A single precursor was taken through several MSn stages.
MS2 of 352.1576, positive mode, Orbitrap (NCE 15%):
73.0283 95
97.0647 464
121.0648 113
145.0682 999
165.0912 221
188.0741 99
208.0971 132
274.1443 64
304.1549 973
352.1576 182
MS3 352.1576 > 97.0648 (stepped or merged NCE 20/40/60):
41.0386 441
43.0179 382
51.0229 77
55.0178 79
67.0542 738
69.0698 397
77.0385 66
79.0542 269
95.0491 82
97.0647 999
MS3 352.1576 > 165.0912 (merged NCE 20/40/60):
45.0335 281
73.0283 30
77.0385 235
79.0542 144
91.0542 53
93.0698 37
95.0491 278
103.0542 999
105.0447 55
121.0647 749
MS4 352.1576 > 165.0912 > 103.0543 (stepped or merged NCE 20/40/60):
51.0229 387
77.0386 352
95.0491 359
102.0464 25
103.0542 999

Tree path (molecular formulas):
C18H26NO4S+ -(C12H17NO3S)-> C6H9O+
C18H26NO4S+ -(C8H13NO2S)-> C10H13O2+ -(C2H6O2)-> C8H7+
1. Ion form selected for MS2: [M+H]+
2. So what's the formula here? C18H25NO4S
3. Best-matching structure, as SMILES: CSC1(CNC(=O)C2OCCOC2c2ccccc2)CCOCC1
